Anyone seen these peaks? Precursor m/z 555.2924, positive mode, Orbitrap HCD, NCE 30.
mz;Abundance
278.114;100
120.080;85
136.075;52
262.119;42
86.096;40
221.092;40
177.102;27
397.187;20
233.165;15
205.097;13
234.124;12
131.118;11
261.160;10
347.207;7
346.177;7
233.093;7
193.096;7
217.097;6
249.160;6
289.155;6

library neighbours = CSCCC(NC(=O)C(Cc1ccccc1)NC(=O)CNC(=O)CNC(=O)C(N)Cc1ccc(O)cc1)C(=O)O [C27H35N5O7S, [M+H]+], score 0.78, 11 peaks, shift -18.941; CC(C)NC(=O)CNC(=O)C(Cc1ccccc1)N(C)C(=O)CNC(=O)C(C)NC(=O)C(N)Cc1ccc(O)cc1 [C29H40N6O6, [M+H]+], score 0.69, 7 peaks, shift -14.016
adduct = [M+H]+
neutral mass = 554.2853
formula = C28H38N6O6
fragments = 278.114 C13H16N3O4+; 262.119 C13H16N3O3+; 136.075 C8H10NO+; 120.080 C8H10N+; 86.096 C5H12N+
diagnostic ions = 136.075 = tyrosine immonium; 120.080 = phenylalanine immonium; 86.096 = leucine/isoleucine immonium
name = Leu-Enkephalin amide
smiles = CC(C)CC(NC(=O)C(Cc1ccccc1)NC(=O)CNC(=O)CNC(=O)C(N)Cc1ccc(O)cc1)C(N)=O
